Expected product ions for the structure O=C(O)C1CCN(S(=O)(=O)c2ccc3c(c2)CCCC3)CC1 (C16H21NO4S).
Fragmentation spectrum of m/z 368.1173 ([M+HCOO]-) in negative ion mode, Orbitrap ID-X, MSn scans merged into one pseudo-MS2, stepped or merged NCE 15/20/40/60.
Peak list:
x = [322.1115,195.0481,278.1216,63.9623,210.0589,146.0974,64.9700,148.0437]
i = [100,49,42,22,20,6,5,3]
label = ["C16H20NO4S-","C10H11O2S-","C15H20NO2S-","O2S-","C10H12NO2S-","","HO2S-","C5H10NO2S-"]
